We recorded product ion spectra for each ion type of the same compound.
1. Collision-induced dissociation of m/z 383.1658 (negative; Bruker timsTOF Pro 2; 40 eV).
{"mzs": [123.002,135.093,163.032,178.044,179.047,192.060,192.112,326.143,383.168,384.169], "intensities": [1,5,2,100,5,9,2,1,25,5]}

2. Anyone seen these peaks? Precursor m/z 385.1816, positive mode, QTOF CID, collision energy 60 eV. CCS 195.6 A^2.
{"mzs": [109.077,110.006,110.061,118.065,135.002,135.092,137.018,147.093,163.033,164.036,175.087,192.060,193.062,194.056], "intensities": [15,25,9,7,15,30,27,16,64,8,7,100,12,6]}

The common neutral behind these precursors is 384.1731 from 383.1658 as [M-H]-, 384.1743 from 385.1816 as [M+H]+.
From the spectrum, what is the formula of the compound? C19H24N6OS
MS2 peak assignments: from the [M-H]- precursor, 192.060 C9H10N3S-, 178.044 C8H8N3S-, 135.093 C8H11N2-
Resolved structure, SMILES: CCc1nc(NCC2CC(=O)N(C)C2c2cnn(C)c2C)c2ccsc2n1
